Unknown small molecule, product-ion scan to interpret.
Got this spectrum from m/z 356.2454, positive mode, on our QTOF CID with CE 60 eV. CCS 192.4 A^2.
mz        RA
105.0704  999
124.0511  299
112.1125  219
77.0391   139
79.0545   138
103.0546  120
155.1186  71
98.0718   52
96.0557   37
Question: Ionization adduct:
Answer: [M+H]+
Question: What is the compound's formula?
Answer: C20H29N5O
Question: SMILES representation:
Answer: Cc1cn(C(C)c2ccccc2)nc1NC(=O)NCC1CCN(C)CC1
